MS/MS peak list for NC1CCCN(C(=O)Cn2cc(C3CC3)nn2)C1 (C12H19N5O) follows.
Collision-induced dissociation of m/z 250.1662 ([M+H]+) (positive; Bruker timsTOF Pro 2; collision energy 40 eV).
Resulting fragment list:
Strong, > 30 % at m/z 82.066,84.081,94.066.
Medium, 5–30 % at m/z 70.066,96.081,99.092,150.067.
Weak, ≤ 5 % at m/z 80.050,93.058,97.076,110.060,123.092,141.104,177.102.
